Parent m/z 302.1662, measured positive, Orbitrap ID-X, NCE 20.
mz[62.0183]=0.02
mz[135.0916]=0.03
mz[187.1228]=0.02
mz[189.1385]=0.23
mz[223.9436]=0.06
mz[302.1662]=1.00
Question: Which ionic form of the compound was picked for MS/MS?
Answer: [M+H]+
Question: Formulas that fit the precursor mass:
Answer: C17H20FN3O (-0.4 ppm), C9H22ClF2N7 (-1.3 ppm), C12H20F5N3 (+3.9 ppm), C14H21F2N3O2 (-4.2 ppm); 9 CHNOPSFCl formulas within 5 ppm
Question: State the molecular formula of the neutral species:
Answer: C17H20FN3O
Question: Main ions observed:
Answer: 189.1385 C12H17N2+
Question: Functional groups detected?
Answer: tertiary amine, pyridine, pyrrolidine, aryl fluoride
Question: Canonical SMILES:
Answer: Cc1cccc(CN2CCC(COc3ccc(F)cn3)C2)n1
